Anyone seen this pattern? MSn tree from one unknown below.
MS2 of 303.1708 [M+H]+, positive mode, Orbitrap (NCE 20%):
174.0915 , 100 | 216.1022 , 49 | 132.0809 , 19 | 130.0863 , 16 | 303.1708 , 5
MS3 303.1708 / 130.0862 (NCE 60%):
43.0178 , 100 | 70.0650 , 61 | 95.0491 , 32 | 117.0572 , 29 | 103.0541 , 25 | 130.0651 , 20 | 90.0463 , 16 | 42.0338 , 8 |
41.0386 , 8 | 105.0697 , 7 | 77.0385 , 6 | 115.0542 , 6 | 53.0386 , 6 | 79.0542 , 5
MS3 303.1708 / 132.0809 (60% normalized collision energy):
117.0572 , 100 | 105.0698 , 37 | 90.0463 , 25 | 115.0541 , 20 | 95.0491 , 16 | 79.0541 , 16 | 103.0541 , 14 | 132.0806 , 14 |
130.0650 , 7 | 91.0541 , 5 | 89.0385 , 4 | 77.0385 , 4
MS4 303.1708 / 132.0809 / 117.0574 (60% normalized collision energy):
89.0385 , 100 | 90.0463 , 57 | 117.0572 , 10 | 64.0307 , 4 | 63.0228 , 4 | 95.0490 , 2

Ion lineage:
C17H23N2O3+, minus C11H11NO gives C6H12NO2+
C17H23N2O3+, minus C8H13NO3 gives C9H10N+, minus CH3 gives C8H7N+
{"formula": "C17H22N2O3", "smiles": "CC(=O)N1CCc2ccccc2C1CC(=O)N1CC(C)(O)C1"}
